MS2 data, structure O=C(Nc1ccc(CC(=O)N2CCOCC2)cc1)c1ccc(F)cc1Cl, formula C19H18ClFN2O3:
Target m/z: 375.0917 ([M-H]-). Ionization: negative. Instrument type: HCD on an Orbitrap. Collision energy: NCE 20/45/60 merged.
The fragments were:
[[128.9909, 0.127] <C6H3ClF->, [132.0449, 0.299] <C8H6NO->, [158.0241, 0.237] <C9H4NO2->, [196.0069, 0.973], [245.0934, 0.337] <C13H13N2O3->, [278.0708, 0.074], [317.0227, 0.053], [331.0403, 0.071] <C17H11ClFNO3->, [375.0919, 1.000] <C19H17ClFN2O3->]
